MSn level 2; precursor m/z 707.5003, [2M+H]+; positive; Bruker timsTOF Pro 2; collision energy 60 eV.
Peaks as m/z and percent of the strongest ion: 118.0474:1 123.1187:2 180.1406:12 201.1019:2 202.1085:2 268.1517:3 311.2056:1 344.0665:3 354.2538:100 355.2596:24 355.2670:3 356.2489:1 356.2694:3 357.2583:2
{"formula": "C22H31N3O", "fragments": "354.2538 C22H32N3O+", "smiles": "CC1(C)CC2CC(C)(CN2C(=O)c2ccc3c(ccn3CCCN)c2)C1"}
